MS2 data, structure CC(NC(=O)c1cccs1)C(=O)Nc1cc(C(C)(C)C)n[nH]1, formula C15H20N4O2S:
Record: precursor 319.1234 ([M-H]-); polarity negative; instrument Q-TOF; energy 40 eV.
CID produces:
+ <5%: 136.0233 [C7H6NS-] / 176.0824 [C9H10N3O-] / 207.1235 [C10H15N4O-] / 207.1285
++ 5-30%: 82.9964 [C4H3S-] / 180.0137 [C8H6NO2S-]
+++ >30%: 138.1040 [C7H12N3-] / 164.0830 [C8H10N3O-] / 192.1148 [C10H14N3O-] / 235.1211 [C11H15N4O2-]
